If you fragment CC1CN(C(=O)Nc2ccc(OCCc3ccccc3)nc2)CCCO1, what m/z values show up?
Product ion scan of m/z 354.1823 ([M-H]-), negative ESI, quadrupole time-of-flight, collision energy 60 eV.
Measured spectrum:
133.040 529 C7H5N2O-
135.020 999 C6H3N2O2-
161.071 154 C9H9N2O-
175.086 147 C10H11N2O-
205.097 342 C11H13N2O2-
CCS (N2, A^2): 222.1
